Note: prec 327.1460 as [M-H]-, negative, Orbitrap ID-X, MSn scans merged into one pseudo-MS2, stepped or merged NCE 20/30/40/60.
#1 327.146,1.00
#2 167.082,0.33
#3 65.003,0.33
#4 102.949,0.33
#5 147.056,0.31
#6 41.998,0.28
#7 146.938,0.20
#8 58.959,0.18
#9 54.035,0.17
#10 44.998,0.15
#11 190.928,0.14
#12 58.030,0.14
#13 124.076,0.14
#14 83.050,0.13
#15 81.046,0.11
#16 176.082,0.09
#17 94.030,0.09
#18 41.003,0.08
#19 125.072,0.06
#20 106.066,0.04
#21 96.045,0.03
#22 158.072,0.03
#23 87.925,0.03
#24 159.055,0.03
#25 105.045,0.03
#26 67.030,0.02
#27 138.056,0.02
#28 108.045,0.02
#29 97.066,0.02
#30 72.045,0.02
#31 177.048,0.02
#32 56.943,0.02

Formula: C17H20N4O3
Fragments: 167.082 C8H11N2O2-, 147.056 C8H7N2O-, 65.003 C4HO-, 54.035 C3H4N-, 41.998 CNO-
Diagnostic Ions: 41.998 = cyanate
Smiles: Cc1noc(C)c1CCC(=O)NCc1ccc(-c2ccnn2C)o1
